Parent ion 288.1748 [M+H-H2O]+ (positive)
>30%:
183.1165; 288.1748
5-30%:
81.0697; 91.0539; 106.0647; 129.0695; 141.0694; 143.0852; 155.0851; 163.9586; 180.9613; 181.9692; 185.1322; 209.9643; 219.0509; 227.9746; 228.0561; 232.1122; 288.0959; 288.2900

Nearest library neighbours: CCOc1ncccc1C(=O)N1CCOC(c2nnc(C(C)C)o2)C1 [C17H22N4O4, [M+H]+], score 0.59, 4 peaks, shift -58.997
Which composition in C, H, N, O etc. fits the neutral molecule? C21H23NO
Fingerprint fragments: 91.0539 = benzyl/tropylium
What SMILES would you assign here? CC12CCCC(=O)C1C(c1ccccc1)NC2c1ccccc1
Instrument: Orbitrap ID-X
Which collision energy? NCE 20%
